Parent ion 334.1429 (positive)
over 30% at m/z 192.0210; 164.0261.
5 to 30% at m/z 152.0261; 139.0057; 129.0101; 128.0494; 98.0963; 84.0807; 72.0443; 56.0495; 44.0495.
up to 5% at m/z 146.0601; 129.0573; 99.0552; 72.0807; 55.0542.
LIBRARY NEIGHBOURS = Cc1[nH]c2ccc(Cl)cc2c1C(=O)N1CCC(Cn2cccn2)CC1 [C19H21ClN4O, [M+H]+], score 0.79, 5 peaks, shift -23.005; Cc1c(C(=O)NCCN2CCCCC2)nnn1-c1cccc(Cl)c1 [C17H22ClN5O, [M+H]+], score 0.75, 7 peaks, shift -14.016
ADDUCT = [M+H]+
FORMULA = C16H20ClN5O
SMILES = Cc1c(C(=O)NCCN2CCCC2)nnn1-c1cccc(Cl)c1
INSTRUMENT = Orbitrap ID-X
COLLISION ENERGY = 60% (normalized)
